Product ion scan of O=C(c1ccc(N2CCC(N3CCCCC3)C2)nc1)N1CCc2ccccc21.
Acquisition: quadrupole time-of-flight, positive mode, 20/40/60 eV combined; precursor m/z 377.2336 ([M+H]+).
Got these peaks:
{"peakList": [[146.082, 14], [149.072, 4, "C8H9N2O+"], [175.088, 9, "C10H11N2O+"], [252.115, 6, "C15H14N3O+"], [264.115, 6, "C16H14N3O+"], [266.130, 12, "C16H16N3O+"], [292.146, 65, "C18H18N3O+"], [377.236, 100, "C23H29N4O+"]]}
Collision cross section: 196.4
